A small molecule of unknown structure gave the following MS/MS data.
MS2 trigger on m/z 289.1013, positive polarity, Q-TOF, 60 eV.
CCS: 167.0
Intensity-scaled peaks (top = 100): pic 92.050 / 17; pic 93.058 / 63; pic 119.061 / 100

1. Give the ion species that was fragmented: [M+H]+
2. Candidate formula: C15H16N2O2S
3. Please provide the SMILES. C(C)c1ccc(S(=O)(=O)N2CCc3cnccc32)cc1
4. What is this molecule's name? 1-(4-ethylbenzenesulfonyl)-1H,2H,3H-pyrrolo[3,2-c]pyridine
